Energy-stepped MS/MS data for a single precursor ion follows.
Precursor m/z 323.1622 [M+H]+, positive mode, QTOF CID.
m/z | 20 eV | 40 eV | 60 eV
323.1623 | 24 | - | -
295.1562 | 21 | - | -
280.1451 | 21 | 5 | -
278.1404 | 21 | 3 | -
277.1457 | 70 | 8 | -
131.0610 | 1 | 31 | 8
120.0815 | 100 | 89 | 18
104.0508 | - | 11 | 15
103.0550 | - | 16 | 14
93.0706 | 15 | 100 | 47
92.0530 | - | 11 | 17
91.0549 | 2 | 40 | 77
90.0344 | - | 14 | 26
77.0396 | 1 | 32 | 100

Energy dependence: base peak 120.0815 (C8H10N+) at low CE -> 77.0396 (C6H5+) at high CE.
FRAGMENTS	131.0610 C8H7N2+, 120.0815 C8H10N+, 104.0508 C7H6N+, 103.0550 C8H7+, 91.0549 C7H7+, 90.0344 C6H4N+, 77.0396 C6H5+
FORMULA	C17H18N6O
SMILES	Cc1nnnn1-c1cccc(NC(=O)c2cccc(C(C)C)n2)c1
